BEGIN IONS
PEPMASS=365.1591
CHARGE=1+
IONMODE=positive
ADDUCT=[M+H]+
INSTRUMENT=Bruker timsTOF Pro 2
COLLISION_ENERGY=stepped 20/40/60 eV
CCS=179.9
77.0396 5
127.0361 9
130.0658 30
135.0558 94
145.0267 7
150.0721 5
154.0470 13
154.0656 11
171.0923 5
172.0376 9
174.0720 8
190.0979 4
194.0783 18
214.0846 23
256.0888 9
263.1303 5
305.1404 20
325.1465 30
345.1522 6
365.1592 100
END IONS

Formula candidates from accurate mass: C18H19F3N4O (+2.0 ppm), C12H21F5N4O3 (-4.3 ppm), C14H26FN4O2PS (+5.5 ppm), C23H24O2S (+5.8 ppm), C13H28ClF2N2O3P (+6.6 ppm); 82 CHNOPSFCl formulas within 10 ppm
Elemental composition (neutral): C18H19F3N4O
SMILES: O=C(NC1CCN(c2ccccc2C(F)(F)F)C1)c1n[nH]c2c1CCC2
